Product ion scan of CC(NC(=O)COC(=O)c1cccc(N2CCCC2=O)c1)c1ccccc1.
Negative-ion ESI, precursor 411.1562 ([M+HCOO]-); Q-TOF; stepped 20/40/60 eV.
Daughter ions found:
s (over 30%) at m/z 160.077 [C10H10NO-], 204.067 [C11H10NO3-], 365.149 [C21H21N2O4-].
m (5 to 30%) at m/z 84.044 [C4H6NO-].
